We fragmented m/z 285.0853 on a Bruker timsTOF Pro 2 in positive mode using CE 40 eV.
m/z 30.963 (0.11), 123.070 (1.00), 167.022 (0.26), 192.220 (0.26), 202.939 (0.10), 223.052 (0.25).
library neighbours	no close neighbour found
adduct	[M+H]+
formula	C13H11F3N2O2
smiles	Cn1ccc(Cn2cc(C(F)(F)F)ccc2=O)cc1=O
